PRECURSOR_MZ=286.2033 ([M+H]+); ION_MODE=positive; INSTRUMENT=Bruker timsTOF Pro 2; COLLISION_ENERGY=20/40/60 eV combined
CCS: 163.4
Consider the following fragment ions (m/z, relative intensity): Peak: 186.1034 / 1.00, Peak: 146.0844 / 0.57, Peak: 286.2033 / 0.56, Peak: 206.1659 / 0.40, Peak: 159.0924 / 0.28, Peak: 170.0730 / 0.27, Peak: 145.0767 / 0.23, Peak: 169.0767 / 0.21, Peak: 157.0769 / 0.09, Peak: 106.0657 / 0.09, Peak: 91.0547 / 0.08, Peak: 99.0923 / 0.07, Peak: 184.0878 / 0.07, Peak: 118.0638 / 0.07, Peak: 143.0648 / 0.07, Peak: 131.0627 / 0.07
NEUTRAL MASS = 285.1953
PRECURSOR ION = C16H24N5+
FRAGMENTS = 206.1659 C12H20N3+, 186.1034 C11H12N3+, 170.0730 C10H8N3+, 159.0924 C10H11N2+, 146.0844 C9H10N2+
FORMULA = C16H23N5
GROUPS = tertiary amine, aniline nitrogen, benzene ring, piperazine, pyrazole
SMILES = [nH]1ccc(CNc2cccc(CN3CCN(C)CC3)c2)n1
